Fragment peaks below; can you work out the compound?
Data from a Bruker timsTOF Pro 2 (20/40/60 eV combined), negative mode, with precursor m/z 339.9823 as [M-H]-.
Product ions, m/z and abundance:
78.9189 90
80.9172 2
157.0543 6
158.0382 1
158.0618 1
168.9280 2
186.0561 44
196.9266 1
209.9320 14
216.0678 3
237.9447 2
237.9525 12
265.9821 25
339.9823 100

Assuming [M-H]-, subtracting the adduct gives 339.9823 + 1.0073 = 340.9896 Da for the neutral.
The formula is C13H12BrNO5 (-0.9 ppm, RDBE 8).
The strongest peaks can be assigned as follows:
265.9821 C11H9BrNO2-, loss of C2H2O3
237.9525 C9H5BrNO2-, loss of C4H6O3
209.9320 C8H3BrO2-, loss of C5H8NO3
186.0561 C11H8NO2-, loss of C2H3BrO3
78.9189 Br-, loss of C13H11NO5; bromide
ID: O=C(O)C1CCCN1C(=O)c1cc(Br)c2c(c1)OCO2  FORMULA: C13H12BrNO5
